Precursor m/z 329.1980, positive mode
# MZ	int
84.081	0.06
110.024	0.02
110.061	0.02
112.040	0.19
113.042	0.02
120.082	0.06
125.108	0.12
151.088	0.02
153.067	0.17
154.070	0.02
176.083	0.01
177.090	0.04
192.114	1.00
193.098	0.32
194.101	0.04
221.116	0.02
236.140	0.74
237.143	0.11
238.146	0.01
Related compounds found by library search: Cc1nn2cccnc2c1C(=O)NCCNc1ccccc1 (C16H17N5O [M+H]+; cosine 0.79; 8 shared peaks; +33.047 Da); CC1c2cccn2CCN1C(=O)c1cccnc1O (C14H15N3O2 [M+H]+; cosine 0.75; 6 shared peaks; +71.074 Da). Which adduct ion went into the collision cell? [M+H]+. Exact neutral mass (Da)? 328.1899. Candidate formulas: C18H24N4O2 (+2.4 ppm), C17H28O6 (+6.5 ppm), C11H29FN6S2 (+8.6 ppm), C12H29ClN4O4 (+9.1 ppm); 30 CHNOPSFCl formulas within 10 ppm. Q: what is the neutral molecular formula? C18H24N4O2. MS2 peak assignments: 236.140 C12H18N3O2+; 193.098 C10H13N2O2+; 192.114 C10H14N3O+; 125.108 C7H13N2+; 120.082 C8H10N+. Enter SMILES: Cc1nc(C(C)(C)C)[nH]c(=O)c1C(=O)NCCNc1ccccc1. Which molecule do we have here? 2-tert-butyl-4-methyl-6-oxo-N-[2-(phenylamino)ethyl]-1,6-dihydropyrimidine-5-carboxamide. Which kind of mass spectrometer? Bruker timsTOF Pro 2. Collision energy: 40 eV. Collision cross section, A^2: 188.5.
